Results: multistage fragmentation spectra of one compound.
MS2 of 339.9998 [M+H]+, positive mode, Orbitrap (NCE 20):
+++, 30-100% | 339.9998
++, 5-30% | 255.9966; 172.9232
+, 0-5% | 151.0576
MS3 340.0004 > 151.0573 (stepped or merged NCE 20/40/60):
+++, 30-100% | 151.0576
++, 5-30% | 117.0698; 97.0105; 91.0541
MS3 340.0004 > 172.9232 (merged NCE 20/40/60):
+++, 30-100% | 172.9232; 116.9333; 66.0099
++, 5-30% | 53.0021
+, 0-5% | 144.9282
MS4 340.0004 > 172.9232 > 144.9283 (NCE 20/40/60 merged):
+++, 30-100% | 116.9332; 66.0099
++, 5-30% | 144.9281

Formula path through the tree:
C14H15BrNO2S+ -(C5H4BrNO2)-> C9H11S+
C14H15BrNO2S+ -(C9H13NS)-> C5H2BrO2+ -(CO)-> C4H2BrO+
1. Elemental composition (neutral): C14H14BrNO2S
2. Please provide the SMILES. O=C(c1ccc(Br)o1)N1CCC(c2cccs2)CC1
